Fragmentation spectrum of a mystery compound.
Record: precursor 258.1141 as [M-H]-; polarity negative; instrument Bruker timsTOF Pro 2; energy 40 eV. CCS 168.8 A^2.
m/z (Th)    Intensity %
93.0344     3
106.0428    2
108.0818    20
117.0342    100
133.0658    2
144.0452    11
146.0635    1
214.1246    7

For [M-H]- the neutral molecule weighs 258.1141 + 1.0073 = 259.1214.
13 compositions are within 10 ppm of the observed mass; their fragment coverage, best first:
C8H14FN7O2 +8.0 ppm, 100%
C15H17NO3 +2.1 ppm, 99%
C6H19FN5O3P +1.6 ppm, 98%
C9H18N5O2P +6.0 ppm, 92%
C13H14FN5 -7.5 ppm, 92%
Tied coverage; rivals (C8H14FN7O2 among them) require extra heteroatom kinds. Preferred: C15H17NO3, +2.1 ppm, RDBE 8.
Product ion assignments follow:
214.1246 C14H16NO-, loss of carbon dioxide (CO2)
144.0452 C9H6NO-, loss of C6H10O2
117.0342 C8H5O-, loss of C7H11NO2
108.0818 C7H10N-, loss of C8H6O3
Which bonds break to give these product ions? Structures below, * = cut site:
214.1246 *C1CCCN(Cc2cc3ccccc3o2)C1
144.0452 *N(*)Cc1cc2ccccc2o1
117.0342 *c1cc2ccccc2o1
It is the C15H17NO3 compound drawn as O=C(O)C1CCCN(Cc2cc3ccccc3o2)C1.
